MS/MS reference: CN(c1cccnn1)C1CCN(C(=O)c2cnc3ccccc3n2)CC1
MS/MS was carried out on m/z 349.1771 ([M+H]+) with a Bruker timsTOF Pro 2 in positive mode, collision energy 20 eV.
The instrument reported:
x=349.177 y=100 | x=243.125 y=36 | x=240.114 y=34 | x=186.066 y=4 | x=160.052 y=3 | x=148.113 y=5 | x=129.045 y=3 | x=110.071 y=8
